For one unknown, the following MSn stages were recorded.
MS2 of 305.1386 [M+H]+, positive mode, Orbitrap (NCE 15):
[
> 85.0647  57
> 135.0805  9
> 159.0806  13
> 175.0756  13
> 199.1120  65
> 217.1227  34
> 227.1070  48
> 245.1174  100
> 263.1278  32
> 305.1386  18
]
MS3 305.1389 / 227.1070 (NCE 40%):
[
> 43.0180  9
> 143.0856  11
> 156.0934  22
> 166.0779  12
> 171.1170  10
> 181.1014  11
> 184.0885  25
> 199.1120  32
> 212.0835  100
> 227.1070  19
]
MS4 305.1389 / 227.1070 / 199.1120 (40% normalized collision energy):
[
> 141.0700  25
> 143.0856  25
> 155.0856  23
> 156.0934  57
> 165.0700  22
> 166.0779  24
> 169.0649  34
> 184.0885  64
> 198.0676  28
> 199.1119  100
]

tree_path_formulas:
C17H21O5+, minus C2H6O3 gives C15H15O2+, minus CO gives C14H15O+
{"formula": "C17H20O5", "class": "Naphthofurans", "np_class": "Terpenoids; Sesquiterpenoids", "smiles": "CC(=O)OC1c2c(C)coc2C(=O)C23OC2CCC(C)C13C", "name": "1,10-Epoxydecompositin", "main_genus": "Euryops"}
